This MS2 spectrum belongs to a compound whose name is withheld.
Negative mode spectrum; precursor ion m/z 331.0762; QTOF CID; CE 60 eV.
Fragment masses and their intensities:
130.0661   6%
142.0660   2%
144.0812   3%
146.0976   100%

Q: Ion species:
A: [M-H]-
Q: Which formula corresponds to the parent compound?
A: C16H16N2O4S
Q: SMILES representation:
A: CC1(C)CN(S(=O)(=O)c2cc(C(=O)O)ccn2)c2ccccc21
